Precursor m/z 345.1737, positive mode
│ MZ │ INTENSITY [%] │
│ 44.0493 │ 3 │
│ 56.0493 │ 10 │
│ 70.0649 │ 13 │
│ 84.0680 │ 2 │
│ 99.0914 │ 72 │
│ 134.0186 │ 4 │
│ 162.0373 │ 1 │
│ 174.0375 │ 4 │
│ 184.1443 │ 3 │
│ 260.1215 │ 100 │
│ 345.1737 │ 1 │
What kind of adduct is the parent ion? [M+H]+. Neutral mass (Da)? 344.1671. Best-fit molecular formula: C18H24N4OS. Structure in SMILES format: CC(C)NC(=O)N1CCN(Cc2nc(-c3ccccc3)cs2)CC1. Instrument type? Orbitrap ID-X. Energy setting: merged NCE 15/20/60.
